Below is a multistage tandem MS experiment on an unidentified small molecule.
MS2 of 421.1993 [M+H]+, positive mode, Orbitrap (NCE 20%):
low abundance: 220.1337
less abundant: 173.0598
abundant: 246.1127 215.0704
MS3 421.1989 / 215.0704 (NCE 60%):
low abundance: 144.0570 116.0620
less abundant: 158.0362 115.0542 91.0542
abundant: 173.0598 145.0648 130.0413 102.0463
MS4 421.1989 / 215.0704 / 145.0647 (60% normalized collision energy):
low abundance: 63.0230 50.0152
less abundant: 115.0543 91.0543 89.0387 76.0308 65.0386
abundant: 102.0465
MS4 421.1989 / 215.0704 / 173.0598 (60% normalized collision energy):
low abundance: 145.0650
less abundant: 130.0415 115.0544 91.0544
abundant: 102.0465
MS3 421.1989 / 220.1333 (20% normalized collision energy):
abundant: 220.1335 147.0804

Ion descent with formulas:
C22H25N6O3+, minus C9H14N6 gives C13H11O3+, minus C3H2O2 gives C10H9O+
C22H25N6O3+, minus C9H14N6 gives C13H11O3+, minus C2H2O gives C11H9O2+
C22H25N6O3+, minus C9H7N5O gives C13H18NO2+
formula	C22H24N6O3
smiles	COc1ccc(C2C(C(=O)NCc3nnnn3-c3ccccc3)CCC(=O)N2C)cc1
